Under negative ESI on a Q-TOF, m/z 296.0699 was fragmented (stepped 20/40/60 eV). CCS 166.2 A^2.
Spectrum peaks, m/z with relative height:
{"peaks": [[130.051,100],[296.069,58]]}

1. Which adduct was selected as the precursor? [M-H]-
2. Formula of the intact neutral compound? C14H16ClNO4
3. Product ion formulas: 130.051 C5H8NO3-
4. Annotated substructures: carboxylic acid; amide; benzene ring; morpholine; aryl chloride
5. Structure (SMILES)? c1(Cl)ccccc1CCC(=O)N1CCOC(C(=O)O)C1
